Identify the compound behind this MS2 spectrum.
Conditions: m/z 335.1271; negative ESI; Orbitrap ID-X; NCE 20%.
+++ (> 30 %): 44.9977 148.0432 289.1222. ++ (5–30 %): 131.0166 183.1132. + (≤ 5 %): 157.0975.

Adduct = [M+HCOO]-
Neutral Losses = CH2O2 (formic acid from the adduct) to 289.1222
Formula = C12H22N2O4S
Rdbe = 3
Groups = methoxy, urea
Smiles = O=C(NCC1(OC)CCC1)N1CCS(=O)(=O)CC1C
